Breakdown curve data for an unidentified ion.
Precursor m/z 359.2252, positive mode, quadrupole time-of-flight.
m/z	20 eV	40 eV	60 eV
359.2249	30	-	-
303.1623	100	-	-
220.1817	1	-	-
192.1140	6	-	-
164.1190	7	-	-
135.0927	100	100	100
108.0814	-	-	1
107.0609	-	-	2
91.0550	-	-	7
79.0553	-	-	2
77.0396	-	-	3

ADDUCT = [M+H]+
FRAGMENTS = 303.1623 C16H20FN4O+
FORMULA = C20H27FN4O
SMILES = CC(C)(C)N(CC(=O)Nc1ccc(F)cc1)Cc1cc2n(n1)CCCC2
